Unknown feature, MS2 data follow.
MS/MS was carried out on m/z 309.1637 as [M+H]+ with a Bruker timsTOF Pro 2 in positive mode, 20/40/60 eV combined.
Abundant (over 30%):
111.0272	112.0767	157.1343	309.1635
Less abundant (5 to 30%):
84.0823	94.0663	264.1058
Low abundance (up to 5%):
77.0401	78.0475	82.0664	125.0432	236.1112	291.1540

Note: [M+H]+ assumed; M = 309.1637 - 1.0073 = 308.1564 Da.
28 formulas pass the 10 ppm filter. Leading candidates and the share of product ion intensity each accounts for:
C13H25FN2O3S -1.8 ppm, 100%
C16H24N2O2S +1.9 ppm, 100%
C9H21FN8OS +6.9 ppm, 100%
Rather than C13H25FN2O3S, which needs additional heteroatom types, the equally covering C16H24N2O2S is selected (+1.9 ppm, RDBE 6).
Observed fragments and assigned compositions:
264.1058 C14H18NO2S+, loss of dimethylamine or ethylamine (C2H7N)
157.1343 C8H17N2O+, loss of C8H8OS
112.0767 C6H10NO+, loss of C10H15NOS
111.0272 C6H7S+, loss of C10H18N2O2
94.0663 C6H8N+, loss of C10H17NO2S
84.0823 C5H10N+, loss of C11H15NO2S; tetrahydropyridinium (piperidine type)
77.0401 C6H5+, loss of C10H20N2O2S
For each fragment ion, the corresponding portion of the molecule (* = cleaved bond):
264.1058 *C(=O)C1CCN(C(=O)CCc2ccc(C)s2)CC1
157.1343 *N1CCC(C(=O)N(C)C)CC1
111.0272 *Cc1ccc(C)s1
84.0823 *C1CCN(*)CC1
The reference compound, Cc1ccc(CCC(=O)N2CCC(C(=O)N(C)C)CC2)s1, has the formula C16H24N2O2S.
